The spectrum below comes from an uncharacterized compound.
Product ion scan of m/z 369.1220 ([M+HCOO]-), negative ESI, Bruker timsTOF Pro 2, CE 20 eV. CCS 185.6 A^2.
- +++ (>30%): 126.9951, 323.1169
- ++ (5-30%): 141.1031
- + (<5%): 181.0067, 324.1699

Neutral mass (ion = [M+HCOO]-): 369.1220 - 44.9982 = 324.1238 Da.
Searched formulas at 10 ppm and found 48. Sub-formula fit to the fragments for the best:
C15H21N2O4P -0.3 ppm, 98%
C16H21ClN2O3 -0.8 ppm, 98%
C14H17FN4O4 +1.3 ppm, 98%
C11H18F2N4O5 -2.2 ppm, 98%
No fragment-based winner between C16H21ClN2O3 and C15H21N2O4P; C16H21ClN2O3 is assigned (-0.8 ppm, RDBE 7).
Product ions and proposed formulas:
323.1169 C16H20ClN2O3-, loss of formic acid from the adduct (CH2O2)
141.1031 C7H13N2O-, loss of C10H9ClO4
126.9951 C6H4ClO-, loss of C11H18N2O4
Putative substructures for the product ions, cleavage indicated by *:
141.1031 *N1CCC(C)CC1C(N)=O
126.9951 *Oc1cccc(Cl)c1
Assigned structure CC1CCN(C(=O)C(C)Oc2cccc(Cl)c2)C(C(N)=O)C1; molecular formula C16H21ClN2O3.
